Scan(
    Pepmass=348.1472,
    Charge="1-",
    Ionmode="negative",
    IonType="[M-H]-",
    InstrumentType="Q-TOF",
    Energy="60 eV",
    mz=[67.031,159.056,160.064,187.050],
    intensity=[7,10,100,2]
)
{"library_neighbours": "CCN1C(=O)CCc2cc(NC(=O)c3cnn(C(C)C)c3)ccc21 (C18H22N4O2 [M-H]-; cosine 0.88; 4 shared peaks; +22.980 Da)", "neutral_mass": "349.1539", "candidate_formulas": "C19H19N5O2 (+1.7 ppm), C18H24ClN3O2 (-3.5 ppm), C15H27NO6S (-4.1 ppm), C10H25ClFN5O5 (+4.7 ppm); 55 CHNOPSFCl formulas within 10 ppm", "formula": "C19H19N5O2", "fragments": "159.056 C9H7N2O-, 67.031 C3H3N2-", "smiles": "c1(C(=O)Nc2ccc3c(c2)CCC(=O)N3CC2(CC#N)CC2)cn[nH]c1"}
